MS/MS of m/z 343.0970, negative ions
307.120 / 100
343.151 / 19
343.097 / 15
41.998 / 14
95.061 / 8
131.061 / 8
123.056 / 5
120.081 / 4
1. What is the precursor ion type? [M+Cl]-
2. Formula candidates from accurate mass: C8H18FN8O2P (+0.5 ppm), C17H16N4O2 (+0.9 ppm), C10H16N10S (-1.3 ppm), C15H21N2O3P (-4.5 ppm); 17 CHNOPSFCl formulas within 5 ppm
3. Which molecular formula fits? C17H16N4O2
4. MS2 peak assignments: 307.120 C17H15N4O2-; 41.998 CNO-
5. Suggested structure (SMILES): c1ccccc1C(=O)NCc1nc2ccccc2n1CC(N)=O
6. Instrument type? Orbitrap ID-X
7. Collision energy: merged NCE 15/20/60
